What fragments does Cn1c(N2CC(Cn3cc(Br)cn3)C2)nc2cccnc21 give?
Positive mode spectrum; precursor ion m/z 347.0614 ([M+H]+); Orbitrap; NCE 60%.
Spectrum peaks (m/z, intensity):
119.060	15 = C7H7N2+
120.055	9 = C6H6N3+
158.955	12 = C4H4BrN2+
161.082	100 = C8H9N4+
185.082	8 = C10H9N4+
186.090	12 = C10H10N4+
198.986	21 = C7H8BrN2+
201.113	82 = C11H13N4+
